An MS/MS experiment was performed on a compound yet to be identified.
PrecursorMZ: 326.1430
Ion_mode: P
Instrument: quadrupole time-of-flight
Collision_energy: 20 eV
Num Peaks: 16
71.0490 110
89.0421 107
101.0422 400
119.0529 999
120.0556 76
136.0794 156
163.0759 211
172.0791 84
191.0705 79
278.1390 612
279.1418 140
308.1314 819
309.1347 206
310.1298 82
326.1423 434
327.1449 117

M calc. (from [M+H]+): 326.1430 - 1.0073 = 325.1357 Da
Formula: C16H23NO4S, +2.9 ppm, RDBE 6 (one of 37 candidates at 10 ppm).
Peak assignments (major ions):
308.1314 C16H22NO3S+, loss of water (H2O)
278.1390 C15H20NO4+, loss of methanethiol (CH4S)
163.0759 C10H11O2+, loss of C6H13NO2S
119.0529 C5H11OS+, loss of C11H13NO3
101.0422 C5H9S+, loss of C11H15NO4
Cleavage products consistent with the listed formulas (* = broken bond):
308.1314 *CCC(CSC)NC(=O)C1COc2cc(OC)ccc2C1
278.1390 *CC(CCO)NC(=O)C1COc2cc(OC)ccc2C1
163.0759 *C1COc2cc(OC)ccc2C1
119.0529 *C(CCO)CSC
Note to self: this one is COc1ccc2c(c1)OCC(C(=O)NC(CCO)CSC)C2, C16H23NO4S.
